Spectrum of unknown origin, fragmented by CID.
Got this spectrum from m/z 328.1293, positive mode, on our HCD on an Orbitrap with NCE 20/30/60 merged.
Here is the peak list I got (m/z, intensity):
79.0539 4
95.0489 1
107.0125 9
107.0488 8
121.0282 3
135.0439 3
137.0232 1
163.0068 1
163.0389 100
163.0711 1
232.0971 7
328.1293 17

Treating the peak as [M+H]+ leaves a neutral of 328.1293 - 1.0073 = 327.1220 Da.
Candidate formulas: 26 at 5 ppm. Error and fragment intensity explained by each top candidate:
C17H17N3O4 +0.4 ppm, 100%
C10H17N9O2S -1.7 ppm, 99%
C12H18ClN7O2 +3.0 ppm, 99%
C14H18FN3O5 -3.1 ppm, 100%
C11H18N7O3P +3.5 ppm, 99%
Tie-break: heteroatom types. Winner C17H17N3O4 (+0.4 ppm, RDBE 11); runner-up C14H18FN3O5 needs more element kinds.
Breaking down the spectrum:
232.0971 C13H14NO3+, loss of C4H4N2O
163.0389 C9H7O3+, loss of C8H11N3O
107.0488 C7H7O+, loss of C10H11N3O3
107.0125 C6H3O2+, loss of C11H15N3O2
79.0539 C6H7+, loss of C11H11N3O4
Substructure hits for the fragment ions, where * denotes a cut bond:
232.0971 *C1CCN(C(=O)c2cccc3c2OCCO3)C1
163.0389 *C(=O)c1cccc2c1OCCO2
Answer: C17H17N3O4, O=C(c1cccc2c1OCCO2)N1CCC(Oc2cnccn2)C1
